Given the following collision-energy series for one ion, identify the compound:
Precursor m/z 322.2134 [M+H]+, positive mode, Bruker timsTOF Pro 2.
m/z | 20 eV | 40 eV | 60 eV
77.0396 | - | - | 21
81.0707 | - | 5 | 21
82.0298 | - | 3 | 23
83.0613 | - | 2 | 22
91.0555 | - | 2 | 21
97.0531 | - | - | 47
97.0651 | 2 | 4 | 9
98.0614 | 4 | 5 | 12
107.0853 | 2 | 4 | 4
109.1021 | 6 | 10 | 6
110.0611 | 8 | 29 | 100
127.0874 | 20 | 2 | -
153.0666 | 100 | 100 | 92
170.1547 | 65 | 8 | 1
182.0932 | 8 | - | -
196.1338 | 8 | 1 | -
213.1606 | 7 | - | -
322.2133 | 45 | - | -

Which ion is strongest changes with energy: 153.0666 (C7H9N2O2+) at the low end, 110.0611 (C6H8NO+) at the high end.
fragments	170.1547 C10H20NO+; 153.0666 C7H9N2O2+; 127.0874 C6H11N2O+; 110.0611 C6H8NO+; 98.0614 C5H8NO+; 97.0531 C5H7NO+; 91.0555 C7H7+; 83.0613 C4H7N2+
formula	C17H27N3O3
smiles	Cc1cc(CCNC(=O)N2CC3(CCOCC3)C2C(C)C)on1
